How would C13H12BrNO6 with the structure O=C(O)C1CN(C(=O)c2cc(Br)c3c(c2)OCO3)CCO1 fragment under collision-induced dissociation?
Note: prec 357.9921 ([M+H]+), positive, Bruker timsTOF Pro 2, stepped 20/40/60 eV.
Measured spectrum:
strong (>30%): 226.934 [C8H4BrO3+]
medium (5-30%): 142.949 [C5H4Br+] 198.940 [C7H4BrO2+]
CCS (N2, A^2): 168.7
